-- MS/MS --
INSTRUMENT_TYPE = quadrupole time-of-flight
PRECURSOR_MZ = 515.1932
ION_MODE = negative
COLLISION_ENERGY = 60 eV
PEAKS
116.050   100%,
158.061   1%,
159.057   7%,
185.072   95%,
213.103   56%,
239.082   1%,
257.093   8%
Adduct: [2M-H]-
Neutral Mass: 258.1004
Formula: C14H14N2O3
Fragments: 257.093 C14H13N2O3-; 213.103 C13H13N2O-; 185.072 C11H9N2O-; 159.057 C9H7N2O-; 116.050 C8H6N-
Smiles: O=C(NC1(C(=O)O)CCC1)c1cc2ccccc2[nH]1
